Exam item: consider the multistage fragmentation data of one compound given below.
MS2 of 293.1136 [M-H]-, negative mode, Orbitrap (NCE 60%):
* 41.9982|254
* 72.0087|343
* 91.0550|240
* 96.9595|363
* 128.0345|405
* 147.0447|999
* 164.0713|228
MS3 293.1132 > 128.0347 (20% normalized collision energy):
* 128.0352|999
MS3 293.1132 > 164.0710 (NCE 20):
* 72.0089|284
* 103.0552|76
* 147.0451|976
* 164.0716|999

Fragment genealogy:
C14H17N2O5- -(C9H11NO2)-> C5H6NO3-
C14H17N2O5- -(C5H7NO3)-> C9H10NO2-
formula: C14H18N2O5
smiles: NC(CCC(=O)NC(Cc1ccccc1)C(=O)O)C(=O)O
name: H-gamma-glu-phe-oh
main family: Amaryllidaceae
